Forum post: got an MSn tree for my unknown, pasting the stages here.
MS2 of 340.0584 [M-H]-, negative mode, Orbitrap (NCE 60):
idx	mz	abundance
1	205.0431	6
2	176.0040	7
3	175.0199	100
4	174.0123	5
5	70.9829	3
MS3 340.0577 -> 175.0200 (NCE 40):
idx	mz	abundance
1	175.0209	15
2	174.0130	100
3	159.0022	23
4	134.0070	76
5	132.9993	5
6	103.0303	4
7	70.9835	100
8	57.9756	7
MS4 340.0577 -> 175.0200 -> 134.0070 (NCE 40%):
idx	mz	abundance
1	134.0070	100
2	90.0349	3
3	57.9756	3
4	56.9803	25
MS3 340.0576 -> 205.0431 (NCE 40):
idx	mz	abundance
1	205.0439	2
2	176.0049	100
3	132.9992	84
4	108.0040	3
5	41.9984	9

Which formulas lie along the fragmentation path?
C17H14N3OS2- -(C7H5NS)-> C10H9N2OS-
1. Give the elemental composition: C17H15N3OS2
2. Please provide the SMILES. CCSc1ccc(C(=O)Nc2nc(-c3cccnc3)cs2)cc1
3. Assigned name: 4-(ethylthio)-N-(4-(pyridin-3-yl)thiazol-2-yl)benzamide
